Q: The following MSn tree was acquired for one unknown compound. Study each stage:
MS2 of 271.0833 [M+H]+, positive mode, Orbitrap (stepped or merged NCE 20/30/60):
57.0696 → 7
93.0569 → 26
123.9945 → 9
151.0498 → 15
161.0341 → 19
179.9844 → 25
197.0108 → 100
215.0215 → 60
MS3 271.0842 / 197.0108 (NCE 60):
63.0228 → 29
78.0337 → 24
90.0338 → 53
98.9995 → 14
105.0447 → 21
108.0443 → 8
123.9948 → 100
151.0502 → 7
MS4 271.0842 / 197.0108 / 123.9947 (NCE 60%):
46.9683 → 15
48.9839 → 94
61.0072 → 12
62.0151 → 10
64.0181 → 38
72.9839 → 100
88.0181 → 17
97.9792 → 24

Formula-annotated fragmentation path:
C12H16ClN2O3+, minus C4H10O gives C8H6ClN2O2+, minus C2H3NO2 gives C6H3ClN+
- Predicted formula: C12H15ClN2O3
- Which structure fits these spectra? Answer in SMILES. CC(C)(C)NC(=O)Nc1cc(C(=O)O)ccc1Cl
